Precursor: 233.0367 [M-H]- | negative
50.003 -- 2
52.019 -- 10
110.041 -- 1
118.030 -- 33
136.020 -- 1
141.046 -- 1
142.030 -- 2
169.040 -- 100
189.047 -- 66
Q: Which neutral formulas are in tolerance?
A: C8H12Cl2N4 (+0.3 ppm), C11H7FN2O3 (-0.4 ppm), C7H6N8S (+1.6 ppm), C6H10F4N2OS (-4.4 ppm), C5H13Cl2FN4O (-4.6 ppm); 12 CHNOPSFCl formulas within 5 ppm
Q: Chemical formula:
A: C11H7FN2O3
Q: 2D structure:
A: O=C(O)c1ccc(=O)n(-c2ccccc2F)n1
Q: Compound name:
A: 1-(2-FLUOROPHENYL)-6-OXO-1,6-DIHYDROPYRIDAZINE-3-CARBOXYLIC ACID
Q: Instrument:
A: Orbitrap ID-X
Q: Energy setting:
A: 20% (normalized)
